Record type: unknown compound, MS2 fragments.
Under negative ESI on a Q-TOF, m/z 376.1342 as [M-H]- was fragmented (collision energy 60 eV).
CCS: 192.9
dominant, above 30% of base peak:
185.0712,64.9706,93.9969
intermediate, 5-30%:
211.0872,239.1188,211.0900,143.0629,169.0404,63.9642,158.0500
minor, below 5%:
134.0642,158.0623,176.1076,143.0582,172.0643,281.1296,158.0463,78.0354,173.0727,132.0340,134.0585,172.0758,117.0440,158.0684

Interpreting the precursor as [M-H]- gives M = 376.1342 + 1.0073, i.e. 377.1415 Da.
The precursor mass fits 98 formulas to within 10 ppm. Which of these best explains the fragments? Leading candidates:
C10H25ClFN7O3S +0.7 ppm, 95%
C18H23N3O4S +1.5 ppm, 100%
C16H28NO5PS -2.9 ppm, 100%
C17H28ClNO4S -3.4 ppm, 97%
C14H27F3NO3PS +3.6 ppm, 98%
Candidate C18H23N3O4S preferred (+1.5 ppm, RDBE 9); candidates such as C16H28NO5PS achieve the same coverage only with more heteroatom kinds.
Annotated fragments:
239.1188 C15H15N2O-, loss of C3H7NO3S
211.0872 C13H11N2O-, loss of C5H11NO3S
185.0712 C11H9N2O-, loss of C7H13NO3S
176.1076 C11H14NO-, loss of C7H8N2O3S
158.0623 C10H8NO-, loss of C8H14N2O3S
143.0629 C9H7N2-, loss of C9H15NO4S
93.9969 CH4NO2S-, loss of C17H18N2O2
64.9706 HO2S-, loss of C18H21N3O2
63.9642 O2S-, loss of C18H22N3O2
Which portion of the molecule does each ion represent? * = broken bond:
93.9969 *S(=O)(=O)NC
Formula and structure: C18H23N3O4S; CNS(=O)(=O)c1cc(C(=O)N2CCCCCC2c2ccncc2)c(C)o1
